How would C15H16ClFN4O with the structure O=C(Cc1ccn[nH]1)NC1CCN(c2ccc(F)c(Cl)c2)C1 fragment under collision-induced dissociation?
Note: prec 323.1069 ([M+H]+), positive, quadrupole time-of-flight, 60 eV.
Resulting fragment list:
81.045 100 C4H5N2+
156.002 46 C7H4ClFN+
128.991 42 C6H3ClF+
198.049 17 C10H10ClFN+
158.017 17 C7H6ClFN+
135.049 15 C8H6FN+
156.999 14
Collision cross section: 174.5
